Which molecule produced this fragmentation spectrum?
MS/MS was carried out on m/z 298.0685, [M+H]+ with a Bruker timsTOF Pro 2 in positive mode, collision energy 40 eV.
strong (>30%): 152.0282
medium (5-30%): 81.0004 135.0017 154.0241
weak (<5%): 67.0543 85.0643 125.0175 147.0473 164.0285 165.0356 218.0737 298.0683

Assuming [M+H]+, subtracting the adduct gives 298.0685 - 1.0073 = 297.0612 Da for the neutral.
Accurate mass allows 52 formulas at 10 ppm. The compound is C12H15N3O2S2 (+2.2 ppm, 7 rings plus double bonds).
Fragment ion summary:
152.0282 C6H6N3S+, loss of C6H10O2S
147.0473 C6H11O2S+, loss of C6H5N3S
135.0017 C6H3N2S+, loss of C6H13NO2S
81.0004 CH5O2S+, loss of C11H11N3S
Explained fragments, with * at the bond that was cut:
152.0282 *Nc1ncnc2ccsc12
147.0473 *C(C)C1(S(C)(=O)=O)CC1
135.0017 *c1ncnc2ccsc12
81.0004 *S(C)(=O)=O
Answer: C12H15N3O2S2, CC(Nc1ncnc2ccsc12)C1(S(C)(=O)=O)CC1
